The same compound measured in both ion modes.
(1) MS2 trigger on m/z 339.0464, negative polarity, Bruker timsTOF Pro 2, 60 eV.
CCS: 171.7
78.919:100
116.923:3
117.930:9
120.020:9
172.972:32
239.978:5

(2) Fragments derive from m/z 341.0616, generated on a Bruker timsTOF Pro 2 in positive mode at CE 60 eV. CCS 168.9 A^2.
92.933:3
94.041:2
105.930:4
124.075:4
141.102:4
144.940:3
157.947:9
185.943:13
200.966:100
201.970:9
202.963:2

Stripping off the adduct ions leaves 340.0537 from 339.0464 as [M-H]-, 340.0543 from 341.0616 as [M+H]+.
1. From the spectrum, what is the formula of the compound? C13H17BrN4O2
2. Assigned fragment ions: from the [M-H]- precursor, 239.978 C8H7BrN3O-; 172.972 C5H6BrN2-; 78.919 Br-
3. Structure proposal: CCc1n[nH]c(C(=O)N2CCCC3C(=O)NCC32)c1Br
